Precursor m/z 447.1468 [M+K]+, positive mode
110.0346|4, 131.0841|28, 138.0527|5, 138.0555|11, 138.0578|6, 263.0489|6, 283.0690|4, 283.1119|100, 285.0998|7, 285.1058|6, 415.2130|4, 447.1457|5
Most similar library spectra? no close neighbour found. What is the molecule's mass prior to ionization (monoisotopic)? 408.1831. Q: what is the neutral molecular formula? C19H28N4O4S. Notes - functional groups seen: tertiary amine, sulfonamide, benzene ring, piperazine. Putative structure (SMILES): CCOc1ccc(S(=O)(=O)N2CCN(Cc3noc(C(C)(C)C)n3)CC2)cc1. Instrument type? Bruker timsTOF Pro 2. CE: stepped 20/40/60 eV. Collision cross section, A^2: 212.4.
